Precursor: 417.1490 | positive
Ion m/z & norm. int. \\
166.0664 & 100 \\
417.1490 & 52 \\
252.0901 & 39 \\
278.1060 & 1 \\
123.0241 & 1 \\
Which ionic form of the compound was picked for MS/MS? [M+H]+
Proposed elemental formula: C21H22ClFN4O2
Annotated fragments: 252.0901 C12H15ClN3O+; 166.0664 C9H9FNO+
State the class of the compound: Benzenoids > Benzene and substituted derivatives > Benzoic acids and derivatives
Elucidated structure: C(CN1CCC(n2c(=O)[nH]c3cc(Cl)ccc32)CC1)NC(=O)c1ccc(F)cc1
Compound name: Halopemide
MS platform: Orbitrap ID-X
CE: NCE 20%
